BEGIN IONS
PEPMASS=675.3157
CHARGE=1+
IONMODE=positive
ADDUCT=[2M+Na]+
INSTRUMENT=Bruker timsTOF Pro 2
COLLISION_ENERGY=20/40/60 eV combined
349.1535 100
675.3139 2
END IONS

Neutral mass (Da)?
326.1630
Write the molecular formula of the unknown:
C19H22N2O3
Formula, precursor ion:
C38H44N4NaO6+
